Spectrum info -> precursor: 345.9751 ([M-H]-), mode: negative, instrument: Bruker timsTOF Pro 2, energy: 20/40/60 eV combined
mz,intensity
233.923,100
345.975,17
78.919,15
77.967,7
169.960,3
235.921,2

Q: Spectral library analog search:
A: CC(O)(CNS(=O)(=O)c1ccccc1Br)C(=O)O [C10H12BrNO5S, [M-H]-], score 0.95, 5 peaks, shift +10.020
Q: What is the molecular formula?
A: C12H14BrNO4S
Q: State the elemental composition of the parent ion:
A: C12H13BrNO4S-
Q: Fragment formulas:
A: 233.923 C6H5BrNO2S-, 78.919 Br-, 77.967 NO2S-
Q: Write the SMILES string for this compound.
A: c1cccc(Br)c1S(=O)(=O)NC(CC(=O)O)C1CC1
Q: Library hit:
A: 3-(2-bromobenzenesulfonamido)-3-cyclopropylpropanoic acid
